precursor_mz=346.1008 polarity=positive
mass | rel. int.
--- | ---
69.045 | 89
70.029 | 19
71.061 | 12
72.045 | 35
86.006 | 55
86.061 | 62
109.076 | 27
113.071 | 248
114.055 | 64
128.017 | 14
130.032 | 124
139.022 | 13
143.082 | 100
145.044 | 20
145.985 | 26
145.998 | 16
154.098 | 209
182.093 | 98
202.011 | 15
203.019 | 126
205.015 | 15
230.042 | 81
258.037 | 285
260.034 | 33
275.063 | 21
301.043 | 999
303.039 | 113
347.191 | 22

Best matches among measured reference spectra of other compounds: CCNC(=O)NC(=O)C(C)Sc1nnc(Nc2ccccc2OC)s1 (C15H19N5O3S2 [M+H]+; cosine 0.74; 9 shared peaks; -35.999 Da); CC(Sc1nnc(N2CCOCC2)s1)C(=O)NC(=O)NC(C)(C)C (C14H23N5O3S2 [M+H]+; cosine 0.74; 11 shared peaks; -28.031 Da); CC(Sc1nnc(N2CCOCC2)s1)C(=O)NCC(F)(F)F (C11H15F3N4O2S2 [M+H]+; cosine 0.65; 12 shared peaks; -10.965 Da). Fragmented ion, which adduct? [M+H]+. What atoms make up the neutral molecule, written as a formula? C12H19N5O3S2. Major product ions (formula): 301.043 C10H13N4O3S2+; 258.037 C9H12N3O2S2+; 113.071 C5H9N2O+. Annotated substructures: amide, imide, urea, thioether, morpholine. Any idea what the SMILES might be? C1CN(c2nnc(SC(C)C(=O)NC(=O)NCC)s2)CCO1. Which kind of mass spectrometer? Bruker timsTOF Pro 2. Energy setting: 20/40/60 eV combined. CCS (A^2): 181.1.
